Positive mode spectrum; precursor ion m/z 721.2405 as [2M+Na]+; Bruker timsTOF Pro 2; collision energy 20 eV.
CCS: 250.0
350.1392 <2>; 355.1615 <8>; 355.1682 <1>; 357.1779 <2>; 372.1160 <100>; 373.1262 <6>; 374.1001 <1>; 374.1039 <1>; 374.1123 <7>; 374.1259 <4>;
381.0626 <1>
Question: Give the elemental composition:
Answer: C14H21F2N3O3S
Question: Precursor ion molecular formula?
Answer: C28H42F4N6NaO6S2+
Question: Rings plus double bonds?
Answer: 5
